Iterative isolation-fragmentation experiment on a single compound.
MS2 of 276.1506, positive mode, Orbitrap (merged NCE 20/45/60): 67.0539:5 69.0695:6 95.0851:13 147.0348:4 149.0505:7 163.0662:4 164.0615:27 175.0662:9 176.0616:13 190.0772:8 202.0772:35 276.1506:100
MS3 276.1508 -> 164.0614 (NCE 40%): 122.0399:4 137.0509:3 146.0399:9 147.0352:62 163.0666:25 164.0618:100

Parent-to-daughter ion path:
C15H19FN3O+ -(C7H12O)-> C8H7FN3+
1. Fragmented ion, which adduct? [M+H]+
2. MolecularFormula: C15H18FN3O
3. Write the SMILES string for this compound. CC1(C)CCC(CNc2ncnc3ccc(F)cc23)O1
4. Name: N-[(5,5-dimethyloxolan-2-yl)methyl]-6-fluoroquinazolin-4-amine
